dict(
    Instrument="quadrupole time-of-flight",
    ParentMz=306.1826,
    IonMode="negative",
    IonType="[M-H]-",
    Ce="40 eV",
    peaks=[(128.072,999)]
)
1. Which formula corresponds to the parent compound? C16H25N3O3
2. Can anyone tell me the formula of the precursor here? C16H24N3O3-
3. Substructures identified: carboxylic acid, amide, pyrrolidine, pyrazole
4. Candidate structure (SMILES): CCc1nn(C)c(CC)c1CC(=O)N1CC(C)C(C(=O)O)C1
